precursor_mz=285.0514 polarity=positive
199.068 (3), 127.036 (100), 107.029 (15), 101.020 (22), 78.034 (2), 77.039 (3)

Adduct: [M+H]+
Neutral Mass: 284.0431
Formula: C12H10F2N2O2S
Groups: sulfonamide; benzene ring; pyridine; aryl fluoride
Smiles: O=S(=O)(Cc1ccc(F)cc1F)Nc1ccccn1
Name: 1-(2,4-difluorophenyl)-N-(pyridin-2-yl)methanesulfonamide
Instrument: Bruker timsTOF Pro 2
Collision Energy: 60 eV
Ccs: 152.6
